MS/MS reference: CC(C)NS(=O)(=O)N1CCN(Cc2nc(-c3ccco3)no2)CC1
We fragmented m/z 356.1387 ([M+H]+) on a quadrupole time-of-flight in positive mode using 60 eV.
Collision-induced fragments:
70.066	14	C4H8N+
72.081	5	C4H10N+
81.045	3	C4H5N2+
82.053	12	C4H6N2+
82.065	3	C5H8N+
83.061	22	C4H7N2+
84.068	7	C4H8N2+
85.076	3	C4H9N2+
93.046	3	C5H5N2+
96.068	6	C5H8N2+
97.076	100	C5H9N2+
99.092	99	C5H11N2+
121.040	25	C6H5N2O+
149.039	5
163.054	12	C5H11N2O2S+
178.065	9
CCS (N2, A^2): 183.5
